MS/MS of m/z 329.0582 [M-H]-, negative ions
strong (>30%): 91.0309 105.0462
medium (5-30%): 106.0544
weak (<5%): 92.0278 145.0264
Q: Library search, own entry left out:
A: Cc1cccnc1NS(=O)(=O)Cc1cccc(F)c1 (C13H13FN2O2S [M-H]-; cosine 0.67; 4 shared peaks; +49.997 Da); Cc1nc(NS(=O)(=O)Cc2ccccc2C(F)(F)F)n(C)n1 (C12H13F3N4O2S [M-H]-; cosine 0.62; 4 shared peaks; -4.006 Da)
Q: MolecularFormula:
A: C14H13F3N2O2S
Q: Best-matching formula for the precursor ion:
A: C14H12F3N2O2S-
Q: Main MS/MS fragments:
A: 105.0462 C6H5N2-
Q: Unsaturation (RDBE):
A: 8
Q: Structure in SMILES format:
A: Cc1ncccc1NS(=O)(=O)Cc1ccccc1C(F)(F)F
Q: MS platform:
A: Bruker timsTOF Pro 2
Q: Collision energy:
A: 60 eV
Q: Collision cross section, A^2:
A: 164.9
